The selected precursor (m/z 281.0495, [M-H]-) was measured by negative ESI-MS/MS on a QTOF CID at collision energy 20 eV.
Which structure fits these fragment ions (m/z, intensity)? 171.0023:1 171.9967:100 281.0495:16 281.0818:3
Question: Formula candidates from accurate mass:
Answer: C13H12ClFN2O2 (-1.3 ppm), C10H15FO6S (-2.0 ppm), C14H15FOS2 (+6.9 ppm); 46 CHNOPSFCl formulas within 10 ppm
Question: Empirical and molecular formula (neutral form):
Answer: C13H12ClFN2O2
Question: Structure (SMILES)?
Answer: Cc1noc(C)c1CNC(=O)c1ccc(Cl)c(F)c1
